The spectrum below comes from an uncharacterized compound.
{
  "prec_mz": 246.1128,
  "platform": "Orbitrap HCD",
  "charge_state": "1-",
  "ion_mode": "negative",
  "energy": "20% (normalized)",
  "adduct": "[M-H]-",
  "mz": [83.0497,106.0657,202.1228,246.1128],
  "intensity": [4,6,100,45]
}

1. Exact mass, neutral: 247.1208
2. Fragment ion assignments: 202.1228 C13H16NO-, 106.0657 C7H8N-, 83.0497 C5H7O-
3. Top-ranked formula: C14H17NO3
4. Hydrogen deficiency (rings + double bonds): 7
5. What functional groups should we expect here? carboxylic acid, amide, benzene ring
6. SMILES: Cc1cc(NC(=O)C2CCCC2)ccc1C(=O)O
